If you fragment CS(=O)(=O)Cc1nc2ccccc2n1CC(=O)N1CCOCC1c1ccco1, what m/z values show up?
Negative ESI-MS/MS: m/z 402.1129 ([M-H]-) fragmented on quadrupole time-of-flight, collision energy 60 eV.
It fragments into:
# mass/charge	Abund
63.9634	5
78.9862	8
130.0537	23
131.0610	15
141.0455	21
142.0532	12
143.0609	29
144.0687	5
145.0770	30
157.0404	5
157.0774	7
159.0561	8
169.0407	100
170.0481	69
171.0559	23
249.0345	11
Ion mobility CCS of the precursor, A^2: 188.5
